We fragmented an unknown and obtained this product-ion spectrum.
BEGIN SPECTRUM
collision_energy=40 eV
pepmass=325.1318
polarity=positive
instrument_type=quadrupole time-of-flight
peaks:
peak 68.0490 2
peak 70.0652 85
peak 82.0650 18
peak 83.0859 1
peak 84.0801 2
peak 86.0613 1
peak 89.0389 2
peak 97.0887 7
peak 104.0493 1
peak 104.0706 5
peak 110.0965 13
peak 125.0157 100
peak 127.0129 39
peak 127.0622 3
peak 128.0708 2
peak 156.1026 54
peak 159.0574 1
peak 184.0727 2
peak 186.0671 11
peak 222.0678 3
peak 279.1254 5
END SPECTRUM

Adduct [M+H]+ -> M = 325.1318 - 1.0073 = 324.1245 Da
Formula: C16H21ClN2O3, +1.4 ppm, RDBE 7 (one of 49 candidates at 10 ppm).
Breaking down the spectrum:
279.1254 C15H20ClN2O+, loss of formic acid (or H2O + CO) (CH2O2)
156.1026 C8H14NO2+, loss of C8H8ClNO
127.0622 C6H9NO2+, loss of C10H13ClNO
125.0157 C7H6Cl+, loss of C9H16N2O3; chlorobenzyl
110.0965 C7H12N+, loss of C9H10ClNO3
104.0706 C4H10NO2+, loss of C12H12ClNO
97.0887 C6H11N+, loss of C10H11ClNO3
82.0650 C5H8N+, loss of C11H14ClNO3
70.0652 C4H8N+, loss of C12H14ClNO3
Substructure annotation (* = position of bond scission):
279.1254 *CN(CC)C1CC(NC(=O)Cc2cccc(Cl)c2)C1
156.1026 *C1CC(N(CC)CC(=O)O)C1
127.0622 *C1CC(N(*)CC(=O)O)C1
125.0157 *Cc1cccc(Cl)c1
Assigned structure C(=O)(O)CN(CC)C1CC(NC(=O)Cc2cccc(Cl)c2)C1; molecular formula C16H21ClN2O3.
